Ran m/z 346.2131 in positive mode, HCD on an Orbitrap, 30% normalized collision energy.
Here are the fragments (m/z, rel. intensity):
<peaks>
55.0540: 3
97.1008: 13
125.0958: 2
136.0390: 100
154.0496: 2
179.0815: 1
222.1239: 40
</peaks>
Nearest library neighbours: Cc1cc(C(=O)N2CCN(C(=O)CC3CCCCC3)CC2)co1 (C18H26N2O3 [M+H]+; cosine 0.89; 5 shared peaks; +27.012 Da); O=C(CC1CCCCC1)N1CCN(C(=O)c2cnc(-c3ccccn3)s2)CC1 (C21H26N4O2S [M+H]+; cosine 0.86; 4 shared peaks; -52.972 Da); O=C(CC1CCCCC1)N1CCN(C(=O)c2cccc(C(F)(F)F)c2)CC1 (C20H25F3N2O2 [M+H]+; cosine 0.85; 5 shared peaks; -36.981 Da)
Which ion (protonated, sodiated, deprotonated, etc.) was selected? [M+H]+
Neutral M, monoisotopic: 345.2052
Formulas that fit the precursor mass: C12H27N9OS (-0.3 ppm), C14H30F3N3OS (-1.0 ppm), C19H27N3O3 (+1.7 ppm), C9H28FN9O2S (-3.6 ppm), C13H29F2N3O5 (-4.9 ppm); 16 CHNOPSFCl formulas within 5 ppm
What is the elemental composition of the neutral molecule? C19H27N3O3
What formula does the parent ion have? C19H28N3O3+
Anyone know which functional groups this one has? amide, methoxy, pyridine, piperazine
SMILES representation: COc1ncccc1C(=O)N1CCN(C(=O)CC2CCCCC2)CC1
